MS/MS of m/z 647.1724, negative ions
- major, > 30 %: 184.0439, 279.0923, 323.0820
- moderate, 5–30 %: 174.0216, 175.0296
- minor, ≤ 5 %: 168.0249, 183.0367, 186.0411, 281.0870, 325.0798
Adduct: [2M-H]-
Neutral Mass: 324.0892
Formula: C13H16N4O4S
Fragments: 323.0820 C13H15N4O4S-, 279.0923 C12H15N4O2S-, 184.0439 C8H10NO2S-, 175.0296 C4H7N4O2S-
Rdbe: 8
Groups: carboxylic acid, sulfonamide, benzene ring
Smiles: Cc1ccc(S(=O)(=O)NCc2cnn(C)n2)c(C)c1C(=O)O
Name: 2,6-dimethyl-3-{[(2-methyl-2H-1,2,3-triazol-4-yl)methyl]sulfamoyl}benzoic acid
Instrument: Bruker timsTOF Pro 2
Collision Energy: 40 eV
Ccs: 243.9
